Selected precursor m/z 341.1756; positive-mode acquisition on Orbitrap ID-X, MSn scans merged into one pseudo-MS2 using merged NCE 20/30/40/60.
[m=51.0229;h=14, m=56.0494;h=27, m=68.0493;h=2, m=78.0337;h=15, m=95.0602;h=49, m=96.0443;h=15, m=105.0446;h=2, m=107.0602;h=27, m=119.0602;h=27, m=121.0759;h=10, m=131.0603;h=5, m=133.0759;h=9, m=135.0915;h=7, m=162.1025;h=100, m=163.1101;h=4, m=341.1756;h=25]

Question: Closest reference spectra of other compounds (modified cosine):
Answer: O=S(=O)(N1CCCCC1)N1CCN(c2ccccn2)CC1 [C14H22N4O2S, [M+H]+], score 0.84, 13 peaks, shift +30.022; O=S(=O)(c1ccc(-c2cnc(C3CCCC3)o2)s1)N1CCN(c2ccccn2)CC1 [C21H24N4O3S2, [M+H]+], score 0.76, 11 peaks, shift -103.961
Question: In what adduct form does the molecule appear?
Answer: [M+H]+
Question: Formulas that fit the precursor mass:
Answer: C16H27F3O2S (-0.2 ppm), C14H21F5N4 (-0.9 ppm), C22H20N4 (-1.4 ppm), C9H19F3N10O (-3.6 ppm); 23 CHNOPSFCl formulas within 5 ppm
Question: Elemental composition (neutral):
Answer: C22H20N4
Question: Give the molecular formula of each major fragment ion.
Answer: 162.1025 C9H12N3+, 119.0602 C7H7N2+, 107.0602 C6H7N2+, 95.0602 C5H7N2+, 56.0494 C3H6N+
Question: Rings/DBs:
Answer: 15
Question: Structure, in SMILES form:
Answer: c1ccc(N2CCN(N=C3c4ccccc4-c4ccccc43)CC2)nc1
